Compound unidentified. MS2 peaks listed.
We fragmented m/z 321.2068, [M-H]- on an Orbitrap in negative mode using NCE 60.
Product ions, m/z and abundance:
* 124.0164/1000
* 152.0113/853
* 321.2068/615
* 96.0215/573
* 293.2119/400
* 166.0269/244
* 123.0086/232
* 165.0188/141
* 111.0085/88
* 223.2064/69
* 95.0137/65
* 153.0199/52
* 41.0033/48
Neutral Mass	322.2144
Precursor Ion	C19H29O4-
Fragments	293.2119 C18H29O3-; 166.0269 C8H6O4-; 165.0188 C8H5O4-; 152.0113 C7H4O4-; 124.0164 C6H4O3-; 123.0086 C6H3O3-; 111.0085 C5H3O3-; 96.0215 C5H4O2-
Neutral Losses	CO (carbon monoxide) to 293.2119
Formula	C19H30O4
Rdbe	5
Class	Organooxygen compounds
Np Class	Polyketides; Aromatic polyketides; Benzoquinones
Groups	ketone; long alkyl chain
Name	Rapanone
Smiles	CCCCCCCCCCCCCC1=C(O)C(=O)C=C(O)C1=O
Main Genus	Ardisia
